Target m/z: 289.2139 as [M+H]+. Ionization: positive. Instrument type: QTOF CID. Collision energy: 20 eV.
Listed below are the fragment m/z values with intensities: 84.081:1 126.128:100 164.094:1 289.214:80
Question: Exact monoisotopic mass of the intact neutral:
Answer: 288.2062
Question: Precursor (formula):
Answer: C15H25N6+
Question: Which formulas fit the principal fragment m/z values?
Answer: 126.128 C8H16N+
Question: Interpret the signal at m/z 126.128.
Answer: C8H16N+
Question: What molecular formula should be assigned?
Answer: C15H24N6
Question: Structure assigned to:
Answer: N-{5-ethyl-[1,2,4]triazolo[1,5-a]pyrimidin-7-yl}-1-propylpiperidin-4-amine
Question: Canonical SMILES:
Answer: CCCN1CCC(Nc2cc(CC)nc3ncnn23)CC1
